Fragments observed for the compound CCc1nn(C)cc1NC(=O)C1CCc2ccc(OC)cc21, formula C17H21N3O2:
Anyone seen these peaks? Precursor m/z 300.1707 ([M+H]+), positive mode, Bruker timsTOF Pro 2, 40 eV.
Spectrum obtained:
91.055:22.6 C7H7+, 95.061:6.1 C5H7N2+, 107.049:4.6 C7H7O+, 109.076:9.2 C6H9N2+, 115.055:5.6 C9H7+, 117.070:8.8 C9H9+, 119.086:5.8 C9H11+, 125.095:2.7, 126.103:4.8 C6H12N3+, 132.057:5.9 C7H6N3+, 133.065:3.9 C9H9O+, 147.081:100.0 C10H11O+, 152.082:8.1 C7H10N3O+, 300.170:2.4 C17H22N3O2+
Ion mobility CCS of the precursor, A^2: 175.5
